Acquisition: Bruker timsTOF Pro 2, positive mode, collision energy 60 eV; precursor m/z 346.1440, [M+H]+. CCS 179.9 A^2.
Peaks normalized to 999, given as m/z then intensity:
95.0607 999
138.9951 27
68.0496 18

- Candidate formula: C17H20ClN5O
- MS2 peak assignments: 95.0607 C5H7N2+
- Structural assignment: CCCN(Cc1nnc(-c2ccccc2Cl)o1)Cc1ccnn1C
